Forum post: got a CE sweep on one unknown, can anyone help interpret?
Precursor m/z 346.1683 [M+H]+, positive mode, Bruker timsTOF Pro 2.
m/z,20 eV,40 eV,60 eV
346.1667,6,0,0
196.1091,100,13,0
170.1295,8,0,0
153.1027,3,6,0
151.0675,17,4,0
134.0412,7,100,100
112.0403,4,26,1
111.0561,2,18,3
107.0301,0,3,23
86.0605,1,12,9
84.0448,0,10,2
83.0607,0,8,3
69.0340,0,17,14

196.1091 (C9H14N3O2+) dominates at low energy and 134.0412 (C8H5FN+) at high energy.
Label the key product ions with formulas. 196.1091 C9H14N3O2+, 151.0675 C8H8FN2+, 134.0412 C8H5FN+, 107.0301 C7H4F+, 86.0605 C4H8NO+, 69.0340 C4H5O+. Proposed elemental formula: C17H20FN5O2. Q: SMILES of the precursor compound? CC(C)c1noc(CCCNC(=O)NCc2ccc(C#N)cc2F)n1.
